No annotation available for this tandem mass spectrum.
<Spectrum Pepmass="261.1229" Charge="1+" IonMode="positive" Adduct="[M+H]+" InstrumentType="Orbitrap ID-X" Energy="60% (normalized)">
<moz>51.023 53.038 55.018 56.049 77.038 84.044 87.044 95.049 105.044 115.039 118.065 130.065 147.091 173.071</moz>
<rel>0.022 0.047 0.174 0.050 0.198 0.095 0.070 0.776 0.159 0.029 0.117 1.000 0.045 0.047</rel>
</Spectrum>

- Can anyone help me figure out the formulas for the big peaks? 130.065 C9H8N+; 118.065 C8H8N+; 105.044 C6H5N2+; 87.044 C4H7O2+; 84.044 C4H6NO+; 77.038 C6H5+; 56.049 C3H6N+; 55.018 C3H3O+
- Which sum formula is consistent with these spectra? C14H16N2O3
- Notes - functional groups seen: ester; amide; methoxy; benzene ring
- Structure, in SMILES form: COC(=O)CCC(=O)N1CCC(c2ccccc2)=N1
